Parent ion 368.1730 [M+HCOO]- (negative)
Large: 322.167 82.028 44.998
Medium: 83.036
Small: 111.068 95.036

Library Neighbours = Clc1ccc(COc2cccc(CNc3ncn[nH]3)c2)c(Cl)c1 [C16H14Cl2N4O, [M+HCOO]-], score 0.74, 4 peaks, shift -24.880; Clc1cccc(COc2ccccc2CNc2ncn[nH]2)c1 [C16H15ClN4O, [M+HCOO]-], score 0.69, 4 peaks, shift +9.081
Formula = C18H21N5O
Neutral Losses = CH2O2 (formic acid from the adduct) to 322.167
Smiles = CCOc1ccc(CNc2ccc(CNc3ncn[nH]3)cc2)cc1
Instrument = Orbitrap ID-X, MSn scans merged into one pseudo-MS2
Collision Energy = stepped or merged NCE 15/20/40/60
